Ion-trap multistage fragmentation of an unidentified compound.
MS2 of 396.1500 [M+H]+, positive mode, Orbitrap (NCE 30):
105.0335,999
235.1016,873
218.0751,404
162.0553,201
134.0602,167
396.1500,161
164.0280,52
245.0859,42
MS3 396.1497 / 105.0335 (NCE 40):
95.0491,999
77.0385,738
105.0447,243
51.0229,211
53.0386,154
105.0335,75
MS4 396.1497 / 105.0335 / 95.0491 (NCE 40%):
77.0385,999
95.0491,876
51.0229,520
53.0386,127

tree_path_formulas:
C20H22N5O2S+, minus C13H17N5OS gives C7H5O+
1. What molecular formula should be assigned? C20H21N5O2S
2. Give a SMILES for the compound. O=C(CNC(=O)c1ccccc1)NC1CCN(c2nc3cccnc3s2)CC1
